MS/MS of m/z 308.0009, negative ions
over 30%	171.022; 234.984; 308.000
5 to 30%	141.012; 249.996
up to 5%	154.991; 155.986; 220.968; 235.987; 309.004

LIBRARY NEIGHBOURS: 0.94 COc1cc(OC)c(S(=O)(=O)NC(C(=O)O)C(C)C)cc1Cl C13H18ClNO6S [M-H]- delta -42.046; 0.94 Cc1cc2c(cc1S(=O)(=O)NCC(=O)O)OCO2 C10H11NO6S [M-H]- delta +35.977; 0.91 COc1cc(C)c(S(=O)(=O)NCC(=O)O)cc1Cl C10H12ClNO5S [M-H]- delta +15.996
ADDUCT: [M-H]-
FORMULA: C10H12ClNO6S
FRAGMENTS: 249.996 C8H9ClNO4S-, 234.984 C8H8ClO4S-, 220.968 C7H6ClO4S-, 171.022 C8H8ClO2-, 141.012 C7H6ClO-
NAME: 2-(5-chloro-2,4-dimethoxybenzenesulfonamido)acetic acid
SMILES: COc1cc(OC)c(S(=O)(=O)NCC(=O)O)cc1Cl
INSTRUMENT: Bruker timsTOF Pro 2
COLLISION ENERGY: stepped 20/40/60 eV
CCS: 163.9
